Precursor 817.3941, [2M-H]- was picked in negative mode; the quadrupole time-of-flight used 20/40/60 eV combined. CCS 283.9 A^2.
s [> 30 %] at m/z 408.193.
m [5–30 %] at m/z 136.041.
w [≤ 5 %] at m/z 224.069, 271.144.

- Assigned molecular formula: C23H27N3O4
- Major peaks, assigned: 408.193 C23H26N3O4-, 136.041 C7H6NO2-
- Any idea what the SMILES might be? NC(=O)CC1CCCN(C(=O)CC(NC(=O)c2ccc(O)cc2)c2ccccc2)C1
